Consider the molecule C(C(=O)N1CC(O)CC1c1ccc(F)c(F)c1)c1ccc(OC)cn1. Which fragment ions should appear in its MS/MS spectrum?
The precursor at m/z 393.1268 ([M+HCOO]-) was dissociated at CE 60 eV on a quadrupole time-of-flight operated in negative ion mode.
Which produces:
small: [105.0214	106.0292 [C6H4NO-]]
medium: [113.0206	133.0164	139.0368 [C8H5F2-]	148.0405 [C8H6NO2-]]
large: [107.0374 [C6H5NO-]	122.0608 [C7H8NO-]]
